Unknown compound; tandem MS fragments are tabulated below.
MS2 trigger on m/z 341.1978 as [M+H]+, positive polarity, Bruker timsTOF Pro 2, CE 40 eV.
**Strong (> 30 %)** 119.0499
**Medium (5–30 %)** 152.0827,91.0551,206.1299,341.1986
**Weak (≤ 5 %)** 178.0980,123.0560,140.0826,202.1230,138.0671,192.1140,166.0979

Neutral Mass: 340.1899
Formula: C19H24N4O2
Smiles: COc1nc(C)cc(N2CCC(NC(=O)c3ccccc3C)CC2)n1
